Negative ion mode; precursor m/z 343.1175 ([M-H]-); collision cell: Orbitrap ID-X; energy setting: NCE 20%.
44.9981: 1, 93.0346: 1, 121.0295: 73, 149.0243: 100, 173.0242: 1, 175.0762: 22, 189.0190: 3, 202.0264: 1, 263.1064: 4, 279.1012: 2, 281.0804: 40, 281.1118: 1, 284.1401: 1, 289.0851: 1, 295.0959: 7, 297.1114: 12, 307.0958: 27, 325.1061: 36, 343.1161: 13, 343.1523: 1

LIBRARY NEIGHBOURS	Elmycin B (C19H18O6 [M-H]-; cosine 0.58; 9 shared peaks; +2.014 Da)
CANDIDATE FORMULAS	C14H20F4O5 (+0.3 ppm), C19H20O6 (-3.5 ppm), C10H22F2N6OS2 (-4.9 ppm); 40 CHNOPSFCl formulas within 5 ppm
FORMULA	C19H20O6
FRAGMENTS	325.1061 C19H17O5-; 307.0958 C19H15O4-; 281.0804 C17H13O4-; 149.0243 C8H5O3-; 121.0295 C7H5O2-
NEUTRAL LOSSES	H2O (water) to 325.1061; H4O2 (two waters) to 307.0958
RDBE	10
NAME	Elmycin A
SMILES	CC1CC(=O)C2=C(C1)CC(O)C1(O)C2C(=O)c2cccc(O)c2C1O
MAIN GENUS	Streptomyces
